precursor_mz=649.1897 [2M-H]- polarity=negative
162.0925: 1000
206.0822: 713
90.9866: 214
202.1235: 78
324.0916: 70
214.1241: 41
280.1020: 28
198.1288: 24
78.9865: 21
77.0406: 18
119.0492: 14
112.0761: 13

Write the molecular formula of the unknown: C15H19NO5S
Fragment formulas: 324.0916 C15H18NO5S-, 214.1241 C14H16NO-, 206.0822 C11H12NO3-, 202.1235 C13H16NO-, 162.0925 C10H12NO-, 90.9866 C2H3O2S-
Canonical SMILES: CCCN(C(=O)c1cccc(C(=O)O)c1)C1CCS(=O)(=O)C1
Instrument: Bruker timsTOF Pro 2
CE: 60 eV
CCS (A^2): 246.4
